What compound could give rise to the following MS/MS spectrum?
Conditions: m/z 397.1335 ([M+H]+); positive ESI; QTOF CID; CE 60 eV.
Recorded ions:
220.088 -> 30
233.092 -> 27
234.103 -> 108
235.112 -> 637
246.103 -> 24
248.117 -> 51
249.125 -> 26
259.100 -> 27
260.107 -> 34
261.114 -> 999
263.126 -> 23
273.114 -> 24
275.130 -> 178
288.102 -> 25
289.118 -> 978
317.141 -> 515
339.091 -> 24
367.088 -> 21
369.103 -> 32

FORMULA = C20H20N4O3S
GROUPS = lactam; sulfone; aniline nitrogen; benzene ring; pyrimidine
SMILES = O=S(C)(=O)c1ccc2ncnc(Nc3ccc4c(c3)CCC(=O)N4CC)c2c1
